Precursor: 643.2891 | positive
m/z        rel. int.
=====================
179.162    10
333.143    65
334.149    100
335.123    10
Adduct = [2M+Na]+
Neutral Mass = 310.1493
Formula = C16H20F2N2O2
Instrument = Bruker timsTOF Pro 2
Collision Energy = stepped 20/40/60 eV
Ccs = 238.2
